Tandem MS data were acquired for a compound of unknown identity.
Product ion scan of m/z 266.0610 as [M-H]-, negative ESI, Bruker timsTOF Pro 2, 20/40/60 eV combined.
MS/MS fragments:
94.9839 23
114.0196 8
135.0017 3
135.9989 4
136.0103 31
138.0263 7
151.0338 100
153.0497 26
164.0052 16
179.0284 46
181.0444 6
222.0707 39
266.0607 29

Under [M-H]-, neutral M equals 266.0610 + 1.0073 = 267.0683 Da.
Candidates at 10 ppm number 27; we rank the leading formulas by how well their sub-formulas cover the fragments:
C11H13N3O3S +1.9 ppm, 99%
C10H15ClFNO4 +3.4 ppm, 89%
C9H15FNO5P +4.1 ppm, 81%
C8H14FN3O4S -2.4 ppm, 66%
Final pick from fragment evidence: C11H13N3O3S, at +1.9 ppm, RDBE 7.
Interpreting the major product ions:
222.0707 C10H12N3OS-, loss of carbon dioxide (CO2)
179.0284 C8H7N2OS-, loss of C3H5NO2
164.0052 C7H4N2OS-, loss of C4H8NO2
153.0497 C7H9N2S-, loss of C4H3NO3
151.0338 C7H7N2S-, loss of C4H5NO3
136.0103 C6H4N2S-, loss of C5H8NO3
114.0196 C4H4NO3-, loss of C7H8N2S
Fragment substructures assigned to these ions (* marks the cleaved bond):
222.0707 *C(C)NC(=O)c1cc2c(C)nn(C)c2s1
179.0284 *C(=O)c1cc2c(C)nn(C)c2s1
153.0497 *c1cc2c(C)nn(C)c2s1
151.0338 *c1cc2c(C)nn(C)c2s1
Hence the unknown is Cc1nn(C)c2sc(C(=O)NC(C)C(=O)O)cc12, corresponding to C11H13N3O3S.
